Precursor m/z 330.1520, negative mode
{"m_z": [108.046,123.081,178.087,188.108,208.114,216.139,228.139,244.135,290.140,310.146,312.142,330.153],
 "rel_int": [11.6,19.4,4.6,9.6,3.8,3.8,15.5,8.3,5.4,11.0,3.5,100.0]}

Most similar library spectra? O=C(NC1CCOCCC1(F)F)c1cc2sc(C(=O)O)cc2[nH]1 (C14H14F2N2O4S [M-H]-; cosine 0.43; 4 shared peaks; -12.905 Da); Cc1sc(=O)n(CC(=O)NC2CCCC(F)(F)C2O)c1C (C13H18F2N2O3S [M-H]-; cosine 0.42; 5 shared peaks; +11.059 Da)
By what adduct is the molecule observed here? [M-H]-
Suggest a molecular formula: C16H23F2NO4
Peak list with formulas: 310.146 C16H21FNO4-; 123.081 C8H11O-; 108.046 C6H6NO-
double_bond_equivalents: 5
Molecular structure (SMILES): C(=O)(O)C1CCC(C2CCN(C(=O)C3(C(C)(F)F)CC3)CC2)O1
Instrument: Bruker timsTOF Pro 2
CE: 40 eV
CCS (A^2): 182.2
